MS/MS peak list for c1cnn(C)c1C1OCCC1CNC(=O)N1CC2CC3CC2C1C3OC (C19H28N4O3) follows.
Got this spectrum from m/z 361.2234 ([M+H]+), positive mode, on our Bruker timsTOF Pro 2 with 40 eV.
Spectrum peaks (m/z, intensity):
strong (>30%): 153.103 180.102
medium (5-30%): 165.103 105.070 123.092 135.092 122.097 148.077
weak (<5%): 137.097 126.056 122.084 120.082 177.102 96.045 95.061 93.070
